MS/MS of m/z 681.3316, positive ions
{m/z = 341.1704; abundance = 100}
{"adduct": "[2M+H]+", "neutral_mass": "340.1623", "formula": "C15H19F3N6", "precursor_ion": "C30H39F6N12+", "instrument": "Bruker timsTOF Pro 2", "collision_energy": "20 eV", "ccs": "221.6"}
